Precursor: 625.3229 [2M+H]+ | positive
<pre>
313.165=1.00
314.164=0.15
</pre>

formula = C17H20N4O2
instrument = Bruker timsTOF Pro 2
collision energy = 20 eV
ccs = 246.8
